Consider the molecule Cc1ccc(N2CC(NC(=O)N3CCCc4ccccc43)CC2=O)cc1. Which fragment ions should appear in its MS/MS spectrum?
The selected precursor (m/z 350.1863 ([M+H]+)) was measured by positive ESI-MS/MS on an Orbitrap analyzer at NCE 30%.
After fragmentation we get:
1) 134.0963=8.9
2) 160.0756=13.3
3) 174.0913=100.0
4) 177.1023=21.0
5) 350.1863=2.0
